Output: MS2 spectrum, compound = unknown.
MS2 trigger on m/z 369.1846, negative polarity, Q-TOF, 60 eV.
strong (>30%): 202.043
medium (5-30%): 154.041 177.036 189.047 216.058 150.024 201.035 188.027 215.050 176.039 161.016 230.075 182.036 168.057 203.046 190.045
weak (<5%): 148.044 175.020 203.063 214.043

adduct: [M-H]-
formula: C19H23FN6O
smiles: COc1cc2c(NC3CCCN(c4cc(C)nn4C)C3)ncnc2cc1F
